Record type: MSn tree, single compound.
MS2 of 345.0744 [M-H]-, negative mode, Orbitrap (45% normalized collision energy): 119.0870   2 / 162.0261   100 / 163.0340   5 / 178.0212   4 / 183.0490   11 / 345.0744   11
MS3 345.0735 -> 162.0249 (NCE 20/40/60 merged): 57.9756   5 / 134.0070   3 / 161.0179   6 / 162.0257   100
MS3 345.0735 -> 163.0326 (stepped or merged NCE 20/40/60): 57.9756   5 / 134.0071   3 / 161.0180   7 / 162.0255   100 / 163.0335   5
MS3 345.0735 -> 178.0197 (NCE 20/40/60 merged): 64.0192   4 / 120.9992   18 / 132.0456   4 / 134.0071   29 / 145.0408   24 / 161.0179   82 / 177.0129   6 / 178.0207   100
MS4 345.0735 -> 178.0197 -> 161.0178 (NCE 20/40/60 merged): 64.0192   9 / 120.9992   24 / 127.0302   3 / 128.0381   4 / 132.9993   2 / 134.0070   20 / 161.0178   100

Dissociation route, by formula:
C17H17N2O2S2- -(C9H11O2S)-> C8H6N2S-
C17H17N2O2S2- -(C9H10O2S)-> C8H7N2S-
Question: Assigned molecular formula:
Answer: C17H18N2O2S2
Question: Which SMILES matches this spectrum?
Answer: Cc1cc(C)c(S(=O)(=O)Nc2nc3c(C)cccc3s2)c(C)c1
Question: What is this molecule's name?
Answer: 2,4,6-trimethyl-N-(4-methyl-1,3-benzothiazol-2-yl)benzenesulfonamide
